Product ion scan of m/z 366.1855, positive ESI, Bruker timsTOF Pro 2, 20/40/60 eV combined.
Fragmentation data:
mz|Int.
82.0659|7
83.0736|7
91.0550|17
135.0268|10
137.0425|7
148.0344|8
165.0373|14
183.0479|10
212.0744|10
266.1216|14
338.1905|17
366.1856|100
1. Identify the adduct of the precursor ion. [M+H]+
2. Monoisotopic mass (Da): 365.1773
3. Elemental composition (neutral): C18H27N3O3S
4. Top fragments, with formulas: 338.1905 C17H28N3O2S+; 266.1216 C14H20NO2S+; 183.0479 C9H11O2S+; 165.0373 C9H9OS+; 91.0550 C7H7+
5. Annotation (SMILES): CC(C)c1ccccc1S(=O)(=O)N1CCCC(N2CCNCC2=O)C1
